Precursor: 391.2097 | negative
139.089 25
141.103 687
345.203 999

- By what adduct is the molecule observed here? [M+HCOO]-
- Calc. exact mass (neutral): 346.2117
- Formulas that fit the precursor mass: C17H26N6O2 (-0.7 ppm), C14H27FN6O3 (-4.0 ppm), C25H27F (+5.3 ppm), C18H35O2PS (+5.7 ppm); 24 CHNOPSFCl formulas within 10 ppm
- So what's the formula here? C17H26N6O2
- Can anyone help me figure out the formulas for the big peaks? 345.203 C17H25N6O2-; 141.103 C7H13N2O-
- Which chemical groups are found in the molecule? amide; urea; piperidine; pyrimidine
- Structure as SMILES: CC(=O)NC1CCCN(C(=O)NC2CCN(c3ncccn3)CC2)C1
- Which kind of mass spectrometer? Bruker timsTOF Pro 2
- CE: stepped 20/40/60 eV
- CCS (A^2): 200.0
